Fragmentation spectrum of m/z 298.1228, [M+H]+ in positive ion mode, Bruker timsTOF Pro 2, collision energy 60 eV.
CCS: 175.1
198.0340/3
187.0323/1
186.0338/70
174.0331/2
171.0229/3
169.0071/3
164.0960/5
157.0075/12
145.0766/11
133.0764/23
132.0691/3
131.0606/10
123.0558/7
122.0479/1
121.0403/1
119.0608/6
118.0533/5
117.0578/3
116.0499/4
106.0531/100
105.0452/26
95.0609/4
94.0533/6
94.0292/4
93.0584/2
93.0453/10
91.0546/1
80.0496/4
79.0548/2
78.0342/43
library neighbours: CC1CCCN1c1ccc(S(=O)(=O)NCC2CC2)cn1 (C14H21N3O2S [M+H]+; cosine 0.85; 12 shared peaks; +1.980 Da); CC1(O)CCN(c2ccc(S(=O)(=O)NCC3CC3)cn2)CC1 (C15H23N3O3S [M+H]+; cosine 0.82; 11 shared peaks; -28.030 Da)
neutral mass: 297.1147
candidate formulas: C13H19N3O3S (+2.7 ppm), C10H17F6NO2 (-2.8 ppm), C10H18ClF2N5O (-4.3 ppm), C10H17F2N3O5 (+6.4 ppm); 30 CHNOPSFCl formulas within 10 ppm
formula: C13H19N3O3S
fragments: 186.0338 C6H8N3O2S+, 157.0075 C5H5N2O2S+, 145.0766 C9H9N2+, 133.0764 C8H9N2+, 106.0531 C6H6N2+, 105.0452 C6H5N2+, 93.0453 C5H5N2+, 78.0342 C5H4N+
smiles: O=S(=O)(NCC1CC1)c1ccc(N2CC(CO)C2)nc1
